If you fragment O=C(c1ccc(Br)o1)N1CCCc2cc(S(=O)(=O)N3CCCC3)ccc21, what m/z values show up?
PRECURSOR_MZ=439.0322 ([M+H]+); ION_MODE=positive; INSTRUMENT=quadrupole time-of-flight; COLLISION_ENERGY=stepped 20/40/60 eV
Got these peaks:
<5%	116.934 154.065 167.074 196.075
5-30%	168.081 169.088 197.084 225.078 319.992 439.033
>30%	172.924 303.998 367.960
Ion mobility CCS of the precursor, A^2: 191.9
